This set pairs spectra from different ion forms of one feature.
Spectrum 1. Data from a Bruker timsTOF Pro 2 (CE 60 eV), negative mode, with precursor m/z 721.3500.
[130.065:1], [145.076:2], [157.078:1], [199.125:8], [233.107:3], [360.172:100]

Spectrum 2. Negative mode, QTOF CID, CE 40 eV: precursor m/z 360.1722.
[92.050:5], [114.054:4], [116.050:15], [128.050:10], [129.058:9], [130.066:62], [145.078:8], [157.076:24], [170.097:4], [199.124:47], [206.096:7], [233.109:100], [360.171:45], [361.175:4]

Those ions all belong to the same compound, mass 361.1786 from 721.3500 as [2M-H]-; 361.1795 from 360.1722 as [M-H]-.
formula	C22H23N3O2
fragments	from the [M-H]- precursor, 233.109 C16H13N2-; 157.076 C10H9N2-; 145.078 C9H9N2-; 128.050 C9H6N-; 92.050 C6H6N-
smiles	Cc1ccccc1-c1nn(-c2ccccc2)cc1CN1CCC(C(=O)O)C1
name	1-{[3-(2-methylphenyl)-1-phenyl-1H-pyrazol-4-yl]methyl}pyrrolidine-3-carboxylic acid
